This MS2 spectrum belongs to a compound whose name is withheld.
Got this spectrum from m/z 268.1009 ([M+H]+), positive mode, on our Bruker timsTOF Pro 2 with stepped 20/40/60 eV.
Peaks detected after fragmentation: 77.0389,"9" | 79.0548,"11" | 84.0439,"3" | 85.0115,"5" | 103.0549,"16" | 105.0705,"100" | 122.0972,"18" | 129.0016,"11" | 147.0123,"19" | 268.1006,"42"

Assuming [M+H]+, what neutral mass results? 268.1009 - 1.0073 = 267.0936 Da.
Taking C13H17NO3S from the 17 candidates at 10 ppm (+2.7 ppm error, RDBE 6).
Interpreting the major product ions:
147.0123 C5H7O3S+, loss of C8H11N
129.0016 C5H5O2S+, loss of C8H13NO
122.0972 C8H12N+, loss of C5H6O3S
105.0705 C8H9+, loss of C5H9NO3S
103.0549 C8H7+, loss of C5H11NO3S
79.0548 C6H7+, loss of C7H11NO3S
77.0389 C6H5+, loss of C7H13NO3S; phenyl
Explained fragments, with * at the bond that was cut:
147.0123 *C(=O)C1CCS(=O)(=O)C1
122.0972 *NCCc1ccccc1
105.0705 *CCc1ccccc1
103.0549 *CCc1ccccc1
It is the C13H17NO3S compound drawn as O=C(NCCc1ccccc1)C1CCS(=O)(=O)C1.
